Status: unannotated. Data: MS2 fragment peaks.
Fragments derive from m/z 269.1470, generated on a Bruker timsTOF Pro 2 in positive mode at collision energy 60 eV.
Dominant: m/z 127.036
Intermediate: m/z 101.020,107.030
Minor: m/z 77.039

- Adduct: [M+H]+
- Determine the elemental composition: C14H18F2N2O
- Identify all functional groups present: amide, primary amine, benzene ring, aryl fluoride
- Name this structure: 2-[(1R,3S)-3-aminocyclopentyl]-N-[(3,4-difluorophenyl)methyl]acetamide
- Deduced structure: NC1CCC(CC(=O)NCc2ccc(F)c(F)c2)C1
